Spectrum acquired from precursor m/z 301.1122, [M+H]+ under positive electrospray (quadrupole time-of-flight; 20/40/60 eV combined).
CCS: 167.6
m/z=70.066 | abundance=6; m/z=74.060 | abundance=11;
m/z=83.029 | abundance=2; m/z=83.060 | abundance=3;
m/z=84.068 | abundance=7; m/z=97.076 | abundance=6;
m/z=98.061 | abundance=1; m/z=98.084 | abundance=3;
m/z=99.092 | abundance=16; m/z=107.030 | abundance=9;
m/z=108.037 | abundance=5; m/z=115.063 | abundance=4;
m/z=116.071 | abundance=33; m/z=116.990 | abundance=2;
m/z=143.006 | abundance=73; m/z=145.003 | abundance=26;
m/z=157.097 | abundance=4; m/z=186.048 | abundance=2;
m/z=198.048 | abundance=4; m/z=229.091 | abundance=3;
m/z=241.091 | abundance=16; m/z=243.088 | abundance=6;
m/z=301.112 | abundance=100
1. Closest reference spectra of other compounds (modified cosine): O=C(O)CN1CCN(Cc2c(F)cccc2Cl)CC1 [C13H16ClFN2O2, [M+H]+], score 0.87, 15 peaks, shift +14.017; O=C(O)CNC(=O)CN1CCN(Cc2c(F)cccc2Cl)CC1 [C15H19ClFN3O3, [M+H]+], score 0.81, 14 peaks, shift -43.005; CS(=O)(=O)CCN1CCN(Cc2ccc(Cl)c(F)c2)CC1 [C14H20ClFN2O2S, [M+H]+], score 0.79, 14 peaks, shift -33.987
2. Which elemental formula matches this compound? C14H18ClFN2O2
3. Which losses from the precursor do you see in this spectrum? C2H4O2 (acetic acid) to 241.091
4. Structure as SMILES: O=C(O)CCN1CCN(Cc2c(F)cccc2Cl)CC1
